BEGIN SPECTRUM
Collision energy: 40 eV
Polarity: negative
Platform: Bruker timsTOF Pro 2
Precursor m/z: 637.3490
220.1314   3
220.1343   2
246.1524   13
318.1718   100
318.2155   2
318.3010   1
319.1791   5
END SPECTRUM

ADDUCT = [2M-H]-
NEUTRAL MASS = 319.1784
FORMULA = C18H25NO4
RDBE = 7
GROUPS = carboxylic acid; amide; benzene ring
SMILES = C(C)(Oc1ccc(C(C)(C)C)cc1)C(=O)NC1CC(C(=O)O)C1
